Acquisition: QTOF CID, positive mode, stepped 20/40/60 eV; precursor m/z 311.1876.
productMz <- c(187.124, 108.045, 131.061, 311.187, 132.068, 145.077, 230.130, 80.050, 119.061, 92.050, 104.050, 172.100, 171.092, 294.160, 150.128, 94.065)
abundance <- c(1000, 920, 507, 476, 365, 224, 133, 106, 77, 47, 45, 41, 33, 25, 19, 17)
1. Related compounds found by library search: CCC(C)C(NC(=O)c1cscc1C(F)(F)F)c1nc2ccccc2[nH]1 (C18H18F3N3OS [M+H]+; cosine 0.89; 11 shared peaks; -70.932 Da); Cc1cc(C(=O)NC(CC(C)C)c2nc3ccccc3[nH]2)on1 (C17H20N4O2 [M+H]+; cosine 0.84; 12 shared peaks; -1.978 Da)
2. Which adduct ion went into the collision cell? [M+H]+
3. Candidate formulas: C15H23FN4O2 (-0.6 ppm), C18H22N4O (+3.1 ppm), C13H22F4N4 (+7.3 ppm), C15H28F2O2S (+8.1 ppm); 22 CHNOPSFCl formulas within 10 ppm
4. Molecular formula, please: C18H22N4O
5. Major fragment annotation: 187.124 C12H15N2+, 145.077 C9H9N2+, 132.068 C8H8N2+, 131.061 C8H7N2+, 108.045 C6H6NO+
6. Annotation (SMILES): CC(C)CC(NC(=O)c1cccn1C)c1nc2ccccc2[nH]1
